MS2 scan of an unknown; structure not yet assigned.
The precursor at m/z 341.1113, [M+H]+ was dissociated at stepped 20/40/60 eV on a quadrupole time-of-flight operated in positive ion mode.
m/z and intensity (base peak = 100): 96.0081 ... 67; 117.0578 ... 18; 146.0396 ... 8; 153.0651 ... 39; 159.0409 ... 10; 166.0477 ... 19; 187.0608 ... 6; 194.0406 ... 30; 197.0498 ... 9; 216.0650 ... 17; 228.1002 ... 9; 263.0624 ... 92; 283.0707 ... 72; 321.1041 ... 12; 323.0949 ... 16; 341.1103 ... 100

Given [M+H]+, one obtains M = 341.1113 - 1.0073 = 340.1040 Da.
87 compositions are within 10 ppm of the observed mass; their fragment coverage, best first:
C11H13FN8O4 -1.0 ppm, 96%
C11H21FN4O3S2 +0.3 ppm, 94%
C16H15F3N2O3 +1.6 ppm, 94%
C14H20N4O2S2 +3.7 ppm, 91%
C10H17FN4O8 +2.9 ppm, 90%
Both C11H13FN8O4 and C16H15F3N2O3 rationalize the MS/MS pattern to the same extent, and the correct formula is C16H15F3N2O3 (+1.6 ppm, RDBE 9).
Peak-by-peak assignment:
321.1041 C16H15F2N2O3+, loss of hydrogen fluoride (FH)
283.0707 C13H10F3N2O2+, loss of C3H6O
263.0624 C13H9F2N2O2+, loss of C3H7FO
228.1002 C12H13F3N+, loss of C4H3NO3
159.0409 C8H6F3+, loss of C8H10N2O3
153.0651 C7H9N2O2+, loss of C9H7F3O
96.0081 C4H2NO2+, loss of C12H14F3NO
Cleavage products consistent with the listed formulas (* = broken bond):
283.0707 *C(CN(*)C(=O)c1ccon1)c1cccc(C(F)(F)F)c1
159.0409 *C(*)c1cccc(C(F)(F)F)c1
96.0081 *C(=O)c1ccon1
Final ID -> CC1COC(c2cccc(C(F)(F)F)c2)CN1C(=O)c1ccon1 | C16H15F3N2O3
